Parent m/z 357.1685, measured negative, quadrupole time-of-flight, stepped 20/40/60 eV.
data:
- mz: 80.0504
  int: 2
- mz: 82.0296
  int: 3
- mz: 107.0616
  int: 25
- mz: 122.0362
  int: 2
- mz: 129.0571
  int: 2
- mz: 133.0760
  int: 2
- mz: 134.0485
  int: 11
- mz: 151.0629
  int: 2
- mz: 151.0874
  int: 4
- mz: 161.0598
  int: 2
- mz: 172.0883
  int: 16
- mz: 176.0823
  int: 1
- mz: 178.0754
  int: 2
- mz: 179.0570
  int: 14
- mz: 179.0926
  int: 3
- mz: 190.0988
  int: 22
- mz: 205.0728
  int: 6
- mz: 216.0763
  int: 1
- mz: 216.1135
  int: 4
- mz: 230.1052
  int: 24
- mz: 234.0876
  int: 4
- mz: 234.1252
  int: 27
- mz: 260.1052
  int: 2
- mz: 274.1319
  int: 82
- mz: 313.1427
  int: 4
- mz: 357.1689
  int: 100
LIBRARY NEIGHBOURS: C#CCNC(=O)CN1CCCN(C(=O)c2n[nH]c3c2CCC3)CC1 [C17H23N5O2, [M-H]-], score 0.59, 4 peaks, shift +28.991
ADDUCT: [M-H]-
FORMULA: C17H22N6O3
FRAGMENTS: 274.1319 C13H16N5O2-; 234.1252 C12H16N3O2-; 230.1052 C11H12N5O-; 205.0728 C9H9N4O2-; 190.0988 C10H12N3O-; 179.0570 C7H7N4O2-; 172.0883 C10H10N3-; 107.0616 C6H7N2-
GROUPS: amide, lactam, piperazine, pyrazole
SMILES: CC1Cc2c(C(=O)N3CCN(c4cnn(C)c4)C(=O)C3)n[nH]c2C(C)O1
